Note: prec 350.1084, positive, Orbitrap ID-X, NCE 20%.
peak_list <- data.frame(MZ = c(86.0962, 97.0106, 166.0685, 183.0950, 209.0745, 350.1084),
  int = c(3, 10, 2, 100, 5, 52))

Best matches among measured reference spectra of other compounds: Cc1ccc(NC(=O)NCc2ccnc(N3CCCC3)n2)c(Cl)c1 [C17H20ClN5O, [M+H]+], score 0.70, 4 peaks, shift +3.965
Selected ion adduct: [M+H]+
Q: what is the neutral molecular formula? C17H20ClN3OS
Peak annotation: 209.0745 C10H13N2OS+; 183.0950 C9H15N2S+; 97.0106 C5H5S+; 86.0962 C5H12N+
Present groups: tertiary amine, urea, benzene ring, pyrrolidine, thiophene, aryl chloride
Proposed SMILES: O=C(NCc1ccc(Cl)cc1)NC1CCN(Cc2ccsc2)C1
